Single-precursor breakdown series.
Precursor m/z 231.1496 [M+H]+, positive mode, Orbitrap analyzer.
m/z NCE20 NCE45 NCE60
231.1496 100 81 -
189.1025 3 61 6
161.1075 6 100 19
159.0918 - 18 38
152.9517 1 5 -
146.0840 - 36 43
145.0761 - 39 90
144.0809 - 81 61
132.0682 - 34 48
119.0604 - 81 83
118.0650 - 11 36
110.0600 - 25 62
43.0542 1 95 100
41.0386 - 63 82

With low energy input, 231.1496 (C14H19N2O+) is the prominent product ion; with high energy input, 43.0542 (C3H7+) is.
- Fragment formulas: 189.1025 C11H13N2O+, 161.1075 C10H13N2+, 159.0918 C10H11N2+, 146.0840 C9H10N2+, 145.0761 C9H9N2+, 144.0809 C10H10N+, 119.0604 C7H7N2+, 43.0542 C3H7+
- What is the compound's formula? C14H18N2O
- Structure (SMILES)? CC(C)C(=O)c1c(C(C)C)nn2ccccc12
- What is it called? ibudilast
